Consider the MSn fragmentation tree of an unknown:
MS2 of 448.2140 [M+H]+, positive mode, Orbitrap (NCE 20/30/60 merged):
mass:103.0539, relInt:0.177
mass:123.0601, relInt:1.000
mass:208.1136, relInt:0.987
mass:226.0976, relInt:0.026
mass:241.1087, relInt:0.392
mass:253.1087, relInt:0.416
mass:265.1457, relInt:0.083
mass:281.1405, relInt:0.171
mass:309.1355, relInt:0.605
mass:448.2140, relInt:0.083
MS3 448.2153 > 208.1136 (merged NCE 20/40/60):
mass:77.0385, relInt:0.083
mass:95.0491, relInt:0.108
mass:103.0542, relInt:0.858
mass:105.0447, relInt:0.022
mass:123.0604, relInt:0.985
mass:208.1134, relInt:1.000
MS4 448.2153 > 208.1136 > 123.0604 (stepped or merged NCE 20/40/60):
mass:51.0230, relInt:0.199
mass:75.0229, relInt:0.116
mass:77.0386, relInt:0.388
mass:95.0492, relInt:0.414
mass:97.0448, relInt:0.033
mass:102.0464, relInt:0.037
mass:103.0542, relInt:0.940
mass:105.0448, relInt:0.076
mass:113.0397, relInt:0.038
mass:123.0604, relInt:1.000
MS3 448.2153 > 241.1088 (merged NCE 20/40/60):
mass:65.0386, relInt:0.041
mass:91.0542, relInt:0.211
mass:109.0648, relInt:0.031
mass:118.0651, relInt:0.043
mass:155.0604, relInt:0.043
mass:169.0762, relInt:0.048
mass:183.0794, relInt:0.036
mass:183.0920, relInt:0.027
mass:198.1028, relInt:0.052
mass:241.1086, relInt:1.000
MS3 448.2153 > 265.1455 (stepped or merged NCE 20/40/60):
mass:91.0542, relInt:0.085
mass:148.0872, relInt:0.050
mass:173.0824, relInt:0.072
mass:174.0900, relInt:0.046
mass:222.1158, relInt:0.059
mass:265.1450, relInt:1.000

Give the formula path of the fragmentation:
C25H27FN5O2+ -(C13H12N4O)-> C12H15FNO+ -(C4H7NO)-> C8H8F+
C25H27FN5O2+ -(C12H14FNO)-> C13H13N4O+
{"formula": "C25H26FN5O2", "smiles": "c12nn(-c3ccc(C)cc3)cc1c(C)nn(CCCC(=O)NCCc1ccc(F)cc1)c2=O", "name": "K-Ras-PDEdelta-IN-1"}
